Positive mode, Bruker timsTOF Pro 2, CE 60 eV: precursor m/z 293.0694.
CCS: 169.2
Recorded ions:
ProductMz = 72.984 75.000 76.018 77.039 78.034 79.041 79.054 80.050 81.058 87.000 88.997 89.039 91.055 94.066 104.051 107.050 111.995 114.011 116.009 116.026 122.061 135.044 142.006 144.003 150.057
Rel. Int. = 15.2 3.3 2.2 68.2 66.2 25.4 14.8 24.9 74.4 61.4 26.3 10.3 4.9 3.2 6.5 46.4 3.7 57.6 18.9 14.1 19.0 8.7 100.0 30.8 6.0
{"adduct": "[M+H]+", "precursor_ion": "C14H14ClN2O3+", "fragments": "142.006 C6H5ClNO+; 114.011 C5H5ClN+; 81.058 C5H7N+; 78.034 C5H4N+; 77.039 C6H5+", "formula": "C14H13ClN2O3", "groups": "carboxylic acid, amide, benzene ring, aryl chloride", "smiles": "c1(NC(=O)c2cc(Cl)cn2C)cc(C(=O)O)ccc1C"}
